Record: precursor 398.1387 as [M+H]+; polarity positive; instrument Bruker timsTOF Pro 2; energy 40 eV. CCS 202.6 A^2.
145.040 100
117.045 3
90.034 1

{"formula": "C20H20ClN5O2", "fragments": "145.040 C8H5N2O+, 117.045 C7H5N2+", "smiles": "O=C(CN1CCN(C(=O)c2cnn3ccccc23)CC1)Nc1ccccc1Cl"}
